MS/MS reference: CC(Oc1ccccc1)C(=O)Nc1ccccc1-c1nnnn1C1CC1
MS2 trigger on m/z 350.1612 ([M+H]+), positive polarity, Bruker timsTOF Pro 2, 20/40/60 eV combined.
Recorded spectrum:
77.0394 : 43 <C6H5+>,
91.0549 : 11 <C7H7+>,
93.0706 : 17 <C7H9+>,
104.0502 : 14 <C7H6N+>,
119.0608 : 14,
121.0653 : 66 <C8H9O+>,
133.0643 : 13 <C9H9O+>,
145.0765 : 17,
159.0908 : 13,
202.1095 : 100 <C10H12N5+>,
228.1248 : 38 <C12H14N5+>,
350.1621 : 7 <C19H20N5O2+>
Collision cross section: 178.8
